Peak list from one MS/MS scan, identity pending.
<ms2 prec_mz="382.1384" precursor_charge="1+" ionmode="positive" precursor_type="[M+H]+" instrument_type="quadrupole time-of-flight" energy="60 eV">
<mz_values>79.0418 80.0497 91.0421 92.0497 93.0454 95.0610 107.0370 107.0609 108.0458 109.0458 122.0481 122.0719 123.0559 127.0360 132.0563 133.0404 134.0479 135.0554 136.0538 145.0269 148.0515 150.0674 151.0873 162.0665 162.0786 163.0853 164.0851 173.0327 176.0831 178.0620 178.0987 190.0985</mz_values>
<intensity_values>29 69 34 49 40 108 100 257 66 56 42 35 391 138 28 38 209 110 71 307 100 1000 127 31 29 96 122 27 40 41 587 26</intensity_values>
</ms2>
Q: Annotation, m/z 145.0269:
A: C7H4F3+
Q: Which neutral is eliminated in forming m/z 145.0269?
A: C11H15N3O3
Q: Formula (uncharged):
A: C18H18F3N3O3
Q: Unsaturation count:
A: 10
Q: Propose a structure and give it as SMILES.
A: CCn1cnc2c(c1=O)CCN(C(=O)COc1cccc(C(F)(F)F)c1)C2
